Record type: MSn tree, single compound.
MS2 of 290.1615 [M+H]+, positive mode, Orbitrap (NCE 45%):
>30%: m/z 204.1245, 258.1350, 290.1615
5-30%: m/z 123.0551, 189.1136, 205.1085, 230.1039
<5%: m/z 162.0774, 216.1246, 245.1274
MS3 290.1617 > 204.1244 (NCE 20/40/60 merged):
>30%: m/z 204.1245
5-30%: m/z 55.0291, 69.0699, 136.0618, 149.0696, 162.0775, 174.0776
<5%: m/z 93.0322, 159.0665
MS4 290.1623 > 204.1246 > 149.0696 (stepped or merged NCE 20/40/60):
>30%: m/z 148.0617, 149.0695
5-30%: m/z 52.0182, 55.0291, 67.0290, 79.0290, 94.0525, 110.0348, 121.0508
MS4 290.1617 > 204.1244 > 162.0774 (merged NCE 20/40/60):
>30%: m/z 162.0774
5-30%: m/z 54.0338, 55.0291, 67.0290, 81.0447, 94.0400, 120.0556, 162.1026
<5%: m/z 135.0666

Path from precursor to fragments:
C14H20N5O2+ -(C4H6O2)-> C10H14N5+ -(C4H7)-> C6H7N5+
C14H20N5O2+ -(C4H6O2)-> C10H14N5+ -(C3H6)-> C7H8N5+
{"formula": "C14H19N5O2", "smiles": "COCCc1nc(-c2cnc(C3CCCC3)nc2N)no1"}
